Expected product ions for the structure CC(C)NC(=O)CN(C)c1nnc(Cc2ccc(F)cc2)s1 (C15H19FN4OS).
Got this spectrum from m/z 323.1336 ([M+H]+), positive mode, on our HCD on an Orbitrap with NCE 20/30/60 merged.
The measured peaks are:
strong (>30%): 109.0444 [C7H6F+] 236.0652 [C11H11FN3S+] 264.0600 [C12H11FN3OS+]
medium (5-30%): 183.0916 193.0229 [C9H6FN2S+] 323.1321 [C15H20FN4OS+]
weak (<5%): 114.0346 135.0476 163.0665
